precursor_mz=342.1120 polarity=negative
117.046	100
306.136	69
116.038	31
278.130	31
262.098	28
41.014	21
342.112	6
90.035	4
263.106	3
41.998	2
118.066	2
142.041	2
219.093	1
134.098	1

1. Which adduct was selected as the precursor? [M+Cl]-
2. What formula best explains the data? C17H17N5O
3. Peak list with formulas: 306.136 C17H16N5O-; 90.035 C6H4N-
4. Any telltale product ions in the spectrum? 41.998 = cyanate
5. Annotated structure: n1nncn1-c1cccc(C(=O)Nc2ccc(C(C)C)cc2)c1
6. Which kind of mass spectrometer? Orbitrap ID-X, MSn scans merged into one pseudo-MS2
7. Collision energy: merged NCE 15/20/40/60
